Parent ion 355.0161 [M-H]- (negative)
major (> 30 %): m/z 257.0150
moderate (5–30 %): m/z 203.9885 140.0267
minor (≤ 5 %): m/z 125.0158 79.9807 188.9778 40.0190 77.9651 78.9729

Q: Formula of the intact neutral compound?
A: C14H13ClN2O5S
Q: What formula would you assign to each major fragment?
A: 257.0150 C10H10ClN2O2S-, 203.9885 C7H7ClNO2S-, 125.0158 C7H6Cl-
Q: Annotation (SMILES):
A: Cc1cc(Cl)ccc1S(=O)(=O)N1CCc2onc(C(=O)O)c2C1
Q: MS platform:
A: Orbitrap ID-X
Q: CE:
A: NCE 15/20/60 merged
